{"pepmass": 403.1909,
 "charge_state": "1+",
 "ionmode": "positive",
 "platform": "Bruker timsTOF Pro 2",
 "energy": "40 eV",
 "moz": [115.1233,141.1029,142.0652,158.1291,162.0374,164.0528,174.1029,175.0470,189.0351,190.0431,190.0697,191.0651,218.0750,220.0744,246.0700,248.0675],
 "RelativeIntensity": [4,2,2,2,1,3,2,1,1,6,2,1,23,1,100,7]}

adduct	[M+H]+
formula	C19H26N6O2S
smiles	O=C(N)NCC1CCCN(C(=O)CSc2nncn2-c2ccccc2CC)C1
